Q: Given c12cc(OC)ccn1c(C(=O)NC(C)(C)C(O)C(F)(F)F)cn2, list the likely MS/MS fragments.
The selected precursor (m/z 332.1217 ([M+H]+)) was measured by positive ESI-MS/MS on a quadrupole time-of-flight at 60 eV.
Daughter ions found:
95.0295 : 8; 106.0531 : 67 "C6H6N2+"; 108.0449 : 36; 123.0249 : 6; 134.0480 : 100 "C7H6N2O+"
148.0639 : 29; 149.0590 : 32; 149.0715 : 48 "C8H9N2O+"; 150.0693 : 9; 175.0511 : 5
177.0541 : 18; 192.0775 : 21
CCS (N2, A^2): 171.8
